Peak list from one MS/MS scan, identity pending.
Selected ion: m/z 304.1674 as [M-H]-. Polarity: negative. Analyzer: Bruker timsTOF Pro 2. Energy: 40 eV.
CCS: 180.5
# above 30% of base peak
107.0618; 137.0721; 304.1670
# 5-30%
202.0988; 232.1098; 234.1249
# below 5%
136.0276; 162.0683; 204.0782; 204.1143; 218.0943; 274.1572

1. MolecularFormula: C16H23N3O3
2. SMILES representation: CC1(C)C(NC(=O)c2c[nH]nc2C2CCOC2)C2CCOC21
